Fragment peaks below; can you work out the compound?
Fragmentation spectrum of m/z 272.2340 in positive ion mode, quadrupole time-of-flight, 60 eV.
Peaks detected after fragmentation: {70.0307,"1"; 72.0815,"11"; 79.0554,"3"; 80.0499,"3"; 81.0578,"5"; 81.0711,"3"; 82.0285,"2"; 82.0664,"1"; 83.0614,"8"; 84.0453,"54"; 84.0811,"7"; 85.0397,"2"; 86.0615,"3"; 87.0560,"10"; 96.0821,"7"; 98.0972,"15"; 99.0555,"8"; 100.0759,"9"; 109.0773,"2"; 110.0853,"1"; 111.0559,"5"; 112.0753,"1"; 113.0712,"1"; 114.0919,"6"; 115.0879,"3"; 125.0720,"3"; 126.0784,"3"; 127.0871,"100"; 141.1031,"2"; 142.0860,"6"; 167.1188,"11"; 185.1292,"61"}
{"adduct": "[M+H]+", "formula": "C14H29N3O2", "groups": "tertiary amine, urea, morpholine", "smiles": "O1C(C)CN(C(=O)NCCN(CC)C(C)C)CC1C"}
